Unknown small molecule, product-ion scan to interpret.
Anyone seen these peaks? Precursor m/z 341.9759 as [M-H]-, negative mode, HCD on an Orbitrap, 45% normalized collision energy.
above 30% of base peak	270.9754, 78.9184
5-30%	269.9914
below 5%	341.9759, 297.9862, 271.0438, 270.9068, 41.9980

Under [M-H]-, neutral M equals 341.9759 + 1.0073 = 342.9832 Da.
Elemental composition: C16H10BrNO3, -3.6 ppm, RDBE 12.
Fragment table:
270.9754 C14H8BrO-, loss of C2HNO2
269.9914 C14H9BrN-, loss of C2O3
78.9184 Br-, loss of C16H9NO3; bromide
Substructures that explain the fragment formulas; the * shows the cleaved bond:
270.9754 *C(O)=C(*)c1ccc(-c2ccc(Br)cc2)cc1
This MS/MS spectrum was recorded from O=C1NC(=O)C(c2ccc(-c3ccc(Br)cc3)cc2)=C1O, which has the formula C16H10BrNO3.
